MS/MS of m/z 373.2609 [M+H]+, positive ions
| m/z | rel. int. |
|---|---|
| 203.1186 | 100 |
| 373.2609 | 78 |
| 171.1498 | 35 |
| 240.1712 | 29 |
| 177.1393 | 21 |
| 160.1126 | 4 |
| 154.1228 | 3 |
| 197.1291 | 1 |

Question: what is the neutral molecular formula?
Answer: C21H32N4O2
Question: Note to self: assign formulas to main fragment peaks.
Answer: 240.1712 C12H22N3O2+, 203.1186 C12H15N2O+, 177.1393 C11H17N2+, 171.1498 C9H19N2O+, 160.1126 C11H14N+
Question: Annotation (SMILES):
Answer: CC(C)C(=O)N1CCC(NC(=O)NCCN2c3ccccc3CC2C)CC1
Question: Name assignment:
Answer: 3-[2-(2-methyl-2,3-dihydro-1H-indol-1-yl)ethyl]-1-[1-(2-methylpropanoyl)piperidin-4-yl]urea
Question: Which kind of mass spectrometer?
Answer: Bruker timsTOF Pro 2
Question: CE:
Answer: 20 eV
Question: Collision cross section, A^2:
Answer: 198.0
